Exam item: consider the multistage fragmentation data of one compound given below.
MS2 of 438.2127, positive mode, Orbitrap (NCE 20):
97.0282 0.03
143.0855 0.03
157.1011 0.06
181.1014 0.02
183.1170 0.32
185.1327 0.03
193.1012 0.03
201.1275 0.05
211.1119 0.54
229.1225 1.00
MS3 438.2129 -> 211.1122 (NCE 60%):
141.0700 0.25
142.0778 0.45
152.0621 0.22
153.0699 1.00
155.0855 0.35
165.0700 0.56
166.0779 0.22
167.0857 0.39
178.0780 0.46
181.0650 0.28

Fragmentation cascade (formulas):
C22H32NO8+ -(C7H17NO7)-> C15H15O+
Question: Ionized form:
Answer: [M+NH4]+
Question: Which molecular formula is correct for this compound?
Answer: C22H28O8
Question: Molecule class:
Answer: Lipids and lipid-like molecules > Prenol lipids
Question: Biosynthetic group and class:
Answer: Terpenoids / Sesquiterpenoids
Question: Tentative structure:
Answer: C=C1C(=O)OC2C=C(C)C(OC(C)=O)CC=C(C)CC(OC(=O)C(=CCO)CO)C12
Question: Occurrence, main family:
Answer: Asteraceae
